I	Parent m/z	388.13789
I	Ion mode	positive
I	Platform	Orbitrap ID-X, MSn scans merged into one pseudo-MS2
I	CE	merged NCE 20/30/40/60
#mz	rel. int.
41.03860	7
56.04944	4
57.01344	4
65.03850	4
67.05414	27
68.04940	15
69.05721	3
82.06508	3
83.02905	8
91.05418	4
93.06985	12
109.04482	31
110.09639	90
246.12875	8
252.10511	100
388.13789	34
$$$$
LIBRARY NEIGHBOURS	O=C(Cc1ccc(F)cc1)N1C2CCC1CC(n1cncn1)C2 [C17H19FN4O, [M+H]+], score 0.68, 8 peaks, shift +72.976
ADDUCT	[M+H]+
NEUTRAL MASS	387.1304
CANDIDATE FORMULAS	C21H22FNO3S (+0.4 ppm), C9H22F5N7S2 (+2.0 ppm), C13H26FN3O5S2 (+2.1 ppm), C12H22F5NO7 (-2.7 ppm), C17H21F3N3O2P (-4.5 ppm); 55 CHNOPSFCl formulas within 5 ppm
FORMULA	C21H22FNO3S
FRAGMENTS	252.10511 C13H18NO2S+, 110.09639 C7H12N+, 109.04482 C7H6F+
SMILES	c1(F)ccc(CC(=O)N2C3CCC2CC(S(=O)(=O)c2ccccc2)C3)cc1
